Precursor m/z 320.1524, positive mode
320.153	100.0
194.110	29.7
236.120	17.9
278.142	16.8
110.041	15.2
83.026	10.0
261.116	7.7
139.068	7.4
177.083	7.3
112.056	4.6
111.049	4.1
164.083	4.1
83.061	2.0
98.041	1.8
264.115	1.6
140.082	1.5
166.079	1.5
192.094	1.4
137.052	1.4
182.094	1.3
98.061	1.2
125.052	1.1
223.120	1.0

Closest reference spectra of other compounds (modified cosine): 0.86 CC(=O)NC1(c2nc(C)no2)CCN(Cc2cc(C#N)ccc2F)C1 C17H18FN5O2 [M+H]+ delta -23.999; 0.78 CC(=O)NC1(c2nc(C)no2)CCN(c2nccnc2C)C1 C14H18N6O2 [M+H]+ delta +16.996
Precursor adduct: [M+H]+
What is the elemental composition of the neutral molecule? C15H18FN5O2
Interpreted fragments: 278.142 C13H17FN5O+; 261.116 C13H14FN4O+; 236.120 C12H15FN3O+; 194.110 C10H13FN3+; 177.083 C10H10FN2+; 139.068 C7H8FN2+; 112.056 C6H7FN+; 110.041 C6H5FN+
Deduced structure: CC(=O)NC1(c2nc(C)no2)CCN(Cc2ccncc2F)C1
Proposed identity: N-{1-[(3-fluoropyridin-4-yl)methyl]-3-(3-methyl-1,2,4-oxadiazol-5-yl)pyrrolidin-3-yl}acetamide
Instrument: Bruker timsTOF Pro 2
CE: 20/40/60 eV combined
CCS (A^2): 173.2
